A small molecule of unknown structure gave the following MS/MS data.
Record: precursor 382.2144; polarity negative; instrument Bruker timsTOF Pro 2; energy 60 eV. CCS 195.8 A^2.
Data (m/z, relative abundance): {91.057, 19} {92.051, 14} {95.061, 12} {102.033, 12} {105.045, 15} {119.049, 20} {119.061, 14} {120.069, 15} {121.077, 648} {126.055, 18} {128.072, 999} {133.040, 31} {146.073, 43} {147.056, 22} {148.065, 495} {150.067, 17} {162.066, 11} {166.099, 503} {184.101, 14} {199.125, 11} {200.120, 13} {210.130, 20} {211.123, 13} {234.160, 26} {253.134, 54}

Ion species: [M-H]-. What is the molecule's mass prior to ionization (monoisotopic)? 383.2209. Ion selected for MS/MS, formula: C22H28N3O3-. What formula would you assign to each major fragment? 253.134 C16H17N2O-, 166.099 C8H12N3O-, 148.065 C8H8N2O-, 128.072 C6H10NO2-, 121.077 C7H9N2-. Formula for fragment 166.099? C8H12N3O-. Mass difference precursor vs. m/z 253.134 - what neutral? C6H11NO2. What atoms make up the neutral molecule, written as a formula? C22H29N3O3. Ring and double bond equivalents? 10. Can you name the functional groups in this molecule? carboxylic acid; amide; benzene ring; pyrrolidine; pyrazole. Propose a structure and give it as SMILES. Cc1nn(Cc2ccc(C)cc2)c(C)c1CCC(=O)N1CCC(C)(C(=O)O)C1.
